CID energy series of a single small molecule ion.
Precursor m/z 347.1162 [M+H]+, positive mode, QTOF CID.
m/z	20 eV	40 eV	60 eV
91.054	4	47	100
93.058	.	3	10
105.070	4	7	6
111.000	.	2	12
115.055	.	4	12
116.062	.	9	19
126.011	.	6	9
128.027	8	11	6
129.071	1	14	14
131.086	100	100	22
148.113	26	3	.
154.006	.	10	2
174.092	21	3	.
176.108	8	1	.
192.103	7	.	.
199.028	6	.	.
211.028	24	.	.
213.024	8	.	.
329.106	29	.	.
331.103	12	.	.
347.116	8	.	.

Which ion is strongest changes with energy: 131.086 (C10H11+) at the low end, 91.054 (C7H7+) at the high end.
Product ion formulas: 329.106 C18H18ClN2O2+, 211.028 C9H8ClN2O2+, 174.092 C11H12NO+, 154.006 C7H5ClNO+, 148.113 C10H14N+, 131.086 C10H11+, 129.071 C10H9+, 128.027 C6H7ClN+. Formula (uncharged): C18H19ClN2O3. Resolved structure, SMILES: O=C(NCC(CCO)c1ccccc1)C(=O)Nc1cccc(Cl)c1.
